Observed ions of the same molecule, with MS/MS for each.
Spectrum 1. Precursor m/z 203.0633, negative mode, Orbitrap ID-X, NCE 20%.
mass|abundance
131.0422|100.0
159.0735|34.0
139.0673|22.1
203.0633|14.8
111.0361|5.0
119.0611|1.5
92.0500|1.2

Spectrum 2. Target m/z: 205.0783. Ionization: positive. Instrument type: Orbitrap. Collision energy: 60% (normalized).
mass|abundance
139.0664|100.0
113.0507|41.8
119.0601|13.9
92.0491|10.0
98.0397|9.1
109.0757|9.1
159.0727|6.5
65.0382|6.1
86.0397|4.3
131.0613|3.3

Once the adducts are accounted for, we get 204.0706 from 203.0633 as [M-H]-; 204.0710 from 205.0783 as [M+H]+.
Anyone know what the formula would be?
C8H10F2N2O2
Main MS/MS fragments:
from the [M-H]- precursor, 159.0735 C7H9F2N2-; 139.0673 C7H8FN2-; 131.0422 C5H5F2N2-; 111.0361 C5H4FN2-
SMILES:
Cc1cc(C(F)F)nn1C(C)C(=O)O
